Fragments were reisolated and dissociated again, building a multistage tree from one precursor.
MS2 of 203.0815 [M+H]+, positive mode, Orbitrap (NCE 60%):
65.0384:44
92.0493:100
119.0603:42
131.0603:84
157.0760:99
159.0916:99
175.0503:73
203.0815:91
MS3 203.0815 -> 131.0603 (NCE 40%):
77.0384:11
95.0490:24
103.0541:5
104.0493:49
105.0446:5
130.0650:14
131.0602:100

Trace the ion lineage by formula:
C11H11N2O2+ -(C3H4O2)-> C8H7N2+
FORMULA	C11H10N2O2
SMILES	O=C(O)c1ccc2nc3n(c2c1)CCC3
